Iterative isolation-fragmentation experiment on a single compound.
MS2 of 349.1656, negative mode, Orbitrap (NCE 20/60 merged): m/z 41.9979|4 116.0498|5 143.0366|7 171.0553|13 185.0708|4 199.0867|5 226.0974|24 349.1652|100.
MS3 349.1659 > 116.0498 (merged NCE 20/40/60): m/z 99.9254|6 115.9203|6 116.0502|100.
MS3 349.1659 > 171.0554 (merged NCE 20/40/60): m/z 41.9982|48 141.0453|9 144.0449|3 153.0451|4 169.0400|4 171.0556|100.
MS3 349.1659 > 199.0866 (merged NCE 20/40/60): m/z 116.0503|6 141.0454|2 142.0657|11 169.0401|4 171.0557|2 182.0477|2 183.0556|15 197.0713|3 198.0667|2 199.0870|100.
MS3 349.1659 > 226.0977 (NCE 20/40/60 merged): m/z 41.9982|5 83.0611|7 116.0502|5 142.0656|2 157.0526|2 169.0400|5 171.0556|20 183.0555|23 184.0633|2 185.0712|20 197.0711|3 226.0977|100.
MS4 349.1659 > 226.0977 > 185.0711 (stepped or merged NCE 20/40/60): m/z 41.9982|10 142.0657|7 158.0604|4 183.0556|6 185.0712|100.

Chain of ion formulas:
C20H21N4O2- -(C12H15N3O2)-> C8H6N-
C20H21N4O2- -(C10H14N2O)-> C10H7N2O-
C20H21N4O2- -(C8H10N2O)-> C12H11N2O-
C20H21N4O2- -(C7H9NO)-> C13H12N3O- -(C2H3N)-> C11H9N2O-
- Precursor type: [M-H]-
- Which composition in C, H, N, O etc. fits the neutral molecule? C20H22N4O2
- Best-matching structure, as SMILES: COc1ccc(CN2CCN(C(=O)c3c[nH]c4ccccc34)CC2)cn1
- Name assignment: 3-{4-[(6-METHOXYPYRIDIN-3-YL)METHYL]PIPERAZINE-1-CARBONYL}-1H-INDOLE
